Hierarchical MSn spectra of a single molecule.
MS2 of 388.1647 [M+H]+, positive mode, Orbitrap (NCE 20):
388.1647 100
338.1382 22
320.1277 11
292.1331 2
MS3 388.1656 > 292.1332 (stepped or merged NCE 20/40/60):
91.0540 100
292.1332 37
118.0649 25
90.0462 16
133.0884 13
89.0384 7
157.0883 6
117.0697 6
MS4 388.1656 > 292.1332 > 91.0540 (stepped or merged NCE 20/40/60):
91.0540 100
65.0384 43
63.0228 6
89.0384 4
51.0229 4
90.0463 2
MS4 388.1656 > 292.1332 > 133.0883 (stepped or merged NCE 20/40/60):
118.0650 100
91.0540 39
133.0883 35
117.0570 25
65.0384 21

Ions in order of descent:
C23H22N3O3+ -(C4H4N2O)-> C19H18NO2+ -(C12H11NO2)-> C7H7+
C23H22N3O3+ -(C4H4N2O)-> C19H18NO2+ -(C10H7O2)-> C9H11N+
Elemental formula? C23H21N3O3. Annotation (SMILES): O=C1OC2(CCCN(C(=O)c3ccc(Cn4ccnc4)cc3)C2)c2ccccc21.
